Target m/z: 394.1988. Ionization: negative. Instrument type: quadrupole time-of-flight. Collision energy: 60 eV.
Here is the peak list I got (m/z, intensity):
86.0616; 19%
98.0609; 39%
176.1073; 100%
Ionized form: [M+HCOO]-. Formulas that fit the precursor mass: C18H27N3O4 (+1.3 ppm), C12H28N7O3P (+4.2 ppm), C9H26F3N9S (+6.3 ppm), C18H27F4NO (-6.5 ppm); 28 CHNOPSFCl formulas within 10 ppm. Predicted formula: C18H27N3O4. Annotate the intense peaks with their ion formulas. 176.1073 C11H14NO-; 98.0609 C5H8NO-; 86.0616 C4H8NO-. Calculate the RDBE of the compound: 7. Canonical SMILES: O=C(NCc1ccnc(OC2CCCCC2)c1)N1CCOC(CO)C1.
